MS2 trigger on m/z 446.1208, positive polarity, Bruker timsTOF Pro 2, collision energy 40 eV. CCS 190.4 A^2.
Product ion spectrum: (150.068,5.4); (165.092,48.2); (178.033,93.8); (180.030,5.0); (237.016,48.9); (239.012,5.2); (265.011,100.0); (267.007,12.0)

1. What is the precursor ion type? [M+H]+
2. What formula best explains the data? C21H23N3O4S2
3. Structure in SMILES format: COc1ccc(CCNC(=O)CSc2nc3sc4c(c3c(=O)[nH]2)CCC4)cc1OC
